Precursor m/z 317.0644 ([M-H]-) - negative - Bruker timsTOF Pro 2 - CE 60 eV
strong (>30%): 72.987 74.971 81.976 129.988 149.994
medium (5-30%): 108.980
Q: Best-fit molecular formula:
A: C10H12F2N6O2S
Q: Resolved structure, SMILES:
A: n1nc(C(F)F)sc1NC(=O)NC(C)(C)c1nc(C)no1
